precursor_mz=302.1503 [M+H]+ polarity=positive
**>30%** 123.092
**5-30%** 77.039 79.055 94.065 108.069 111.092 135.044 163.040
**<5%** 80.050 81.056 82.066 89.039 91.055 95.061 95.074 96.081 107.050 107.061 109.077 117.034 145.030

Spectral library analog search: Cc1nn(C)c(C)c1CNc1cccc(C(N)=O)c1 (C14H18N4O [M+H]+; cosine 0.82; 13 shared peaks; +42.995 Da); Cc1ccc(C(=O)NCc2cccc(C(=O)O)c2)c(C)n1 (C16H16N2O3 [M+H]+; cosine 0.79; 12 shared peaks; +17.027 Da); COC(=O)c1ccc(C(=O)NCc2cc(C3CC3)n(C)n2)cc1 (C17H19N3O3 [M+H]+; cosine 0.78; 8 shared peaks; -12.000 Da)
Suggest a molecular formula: C16H19N3O3
Which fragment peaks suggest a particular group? 77.039 = phenyl
Best-matching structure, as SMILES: Cc1ccc(C(=O)NCc2c(C)nn(C)c2C)cc1C(=O)O
Proposed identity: 2-methyl-5-{[(1,3,5-trimethyl-1H-pyrazol-4-yl)methyl]carbamoyl}benzoic acid
Instrument: Bruker timsTOF Pro 2
Energy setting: 60 eV
CCS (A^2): 179.2
